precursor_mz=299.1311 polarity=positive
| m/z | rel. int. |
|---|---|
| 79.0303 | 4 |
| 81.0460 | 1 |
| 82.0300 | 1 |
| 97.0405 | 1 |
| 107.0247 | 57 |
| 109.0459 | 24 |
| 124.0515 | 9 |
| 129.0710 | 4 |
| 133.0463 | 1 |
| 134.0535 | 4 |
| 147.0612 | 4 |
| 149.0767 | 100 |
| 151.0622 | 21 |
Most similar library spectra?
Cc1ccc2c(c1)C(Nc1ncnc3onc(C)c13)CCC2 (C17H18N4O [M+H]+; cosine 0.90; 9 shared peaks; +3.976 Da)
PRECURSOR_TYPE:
[M+H]+
Write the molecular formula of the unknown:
C16H15FN4O
For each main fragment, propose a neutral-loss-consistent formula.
151.0622 C6H7N4O+; 149.0767 C10H10F+; 147.0612 C10H8F+; 134.0535 C9H7F+; 109.0459 C7H6F+
Please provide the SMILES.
Cc1noc2ncnc(NC3CCCc4cc(F)ccc43)c12
Instrument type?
Bruker timsTOF Pro 2
CE:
40 eV
Collision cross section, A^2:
170.9
